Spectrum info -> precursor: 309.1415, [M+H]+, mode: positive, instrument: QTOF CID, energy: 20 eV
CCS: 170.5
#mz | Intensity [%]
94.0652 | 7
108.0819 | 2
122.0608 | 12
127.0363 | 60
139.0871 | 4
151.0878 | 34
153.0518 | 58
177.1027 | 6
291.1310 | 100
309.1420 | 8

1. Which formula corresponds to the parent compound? C16H18F2N2O2
2. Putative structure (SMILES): N#CC1(C(=O)NCC(O)Cc2ccc(F)cc2F)CCCC1
